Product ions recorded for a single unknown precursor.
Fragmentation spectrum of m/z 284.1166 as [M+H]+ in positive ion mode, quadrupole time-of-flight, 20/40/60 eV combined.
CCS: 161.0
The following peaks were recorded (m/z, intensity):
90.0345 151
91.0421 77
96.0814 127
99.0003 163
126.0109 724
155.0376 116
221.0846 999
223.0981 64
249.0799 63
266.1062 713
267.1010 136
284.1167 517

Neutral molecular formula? C13H18ClN3O2
Which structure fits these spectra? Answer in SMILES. NC(=O)CC1(O)CCCN(Cc2ccncc2Cl)C1
What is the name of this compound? 2-{1-[(3-chloropyridin-4-yl)methyl]-3-hydroxypiperidin-3-yl}acetamide
